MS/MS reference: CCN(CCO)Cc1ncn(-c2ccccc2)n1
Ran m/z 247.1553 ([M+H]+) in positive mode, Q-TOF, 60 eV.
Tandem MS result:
x=74.0606 | h=0.02 | label=C3H8NO+
x=77.0389 | h=1.00 | label=C6H5+
x=91.0419 | h=0.14
x=102.0469 | h=0.08
x=102.0917 | h=0.21 | label=C5H12NO+
x=103.0546 | h=0.75
x=146.0711 | h=0.03 | label=C8H8N3+
Collision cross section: 159.3
